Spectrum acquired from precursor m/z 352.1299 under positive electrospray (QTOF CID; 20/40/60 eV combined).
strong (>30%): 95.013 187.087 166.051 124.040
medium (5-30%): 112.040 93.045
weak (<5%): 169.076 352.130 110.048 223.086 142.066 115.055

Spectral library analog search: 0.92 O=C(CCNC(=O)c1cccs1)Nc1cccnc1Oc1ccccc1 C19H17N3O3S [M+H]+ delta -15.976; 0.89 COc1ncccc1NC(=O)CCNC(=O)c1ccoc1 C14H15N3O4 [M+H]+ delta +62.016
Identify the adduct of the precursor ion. [M+H]+
Elemental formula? C19H17N3O4
Main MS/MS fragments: 187.087 C11H11N2O+; 166.051 C8H8NO3+; 95.013 C5H3O2+
Best-matching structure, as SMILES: O=C(CCNC(=O)c1ccco1)Nc1cccnc1Oc1ccccc1
What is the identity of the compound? 3-[(furan-2-yl)formamido]-N-(2-phenoxypyridin-3-yl)propanamide
